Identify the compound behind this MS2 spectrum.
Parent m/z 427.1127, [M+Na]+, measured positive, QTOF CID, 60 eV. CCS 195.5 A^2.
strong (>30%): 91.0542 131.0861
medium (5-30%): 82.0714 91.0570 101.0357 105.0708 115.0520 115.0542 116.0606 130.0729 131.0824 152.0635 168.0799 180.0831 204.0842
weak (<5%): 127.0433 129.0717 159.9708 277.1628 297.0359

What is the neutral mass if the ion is [M+Na]+? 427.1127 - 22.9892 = 404.1235 Da.
Formula: C20H24N2O3S2, +1.6 ppm, RDBE 10 (one of 185 candidates at 10 ppm).
Here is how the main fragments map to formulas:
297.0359 C12H13N2O3S2+, loss of C8H11Na
131.0861 C10H11+, loss of C10H13N2NaO3S2
115.0542 C9H7+, loss of C11H17N2NaO3S2
105.0708 C8H9+, loss of C12H15N2NaO3S2
91.0542 C7H7+, loss of C13H17N2NaO3S2; benzyl/tropylium
Matched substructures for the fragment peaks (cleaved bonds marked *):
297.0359 *CC(*)NC(=O)c1sccc1S(=O)(=O)N1CCCCC1
131.0861 *C1CCCc2ccccc21
115.0542 *CCCc1ccccc1*
105.0708 *CCc1ccccc1*
Record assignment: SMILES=O=S(=O)(c1ccsc1C(=O)NC1CCCc2ccccc21)N1CCCCC1; formula=C20H24N2O3S2
